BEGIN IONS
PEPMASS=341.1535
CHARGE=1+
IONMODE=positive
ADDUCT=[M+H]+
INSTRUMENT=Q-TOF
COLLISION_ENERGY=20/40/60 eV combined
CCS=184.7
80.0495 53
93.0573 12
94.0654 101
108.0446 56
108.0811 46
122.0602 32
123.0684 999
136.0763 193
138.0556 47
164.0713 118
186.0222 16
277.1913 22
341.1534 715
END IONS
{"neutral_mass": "340.1457", "precursor_ion": "C16H25N2O4S+", "fragments": "123.0684 C7H9NO+, 108.0811 C7H10N+, 108.0446 C6H6NO+, 94.0654 C6H8N+, 80.0495 C5H6N+", "formula": "C16H24N2O4S", "rdbe": "6", "groups": "amide; pyridine", "smiles": "Cn1ccc(CS(=O)(=O)CC(=O)NCC2CCCCC2)cc1=O"}
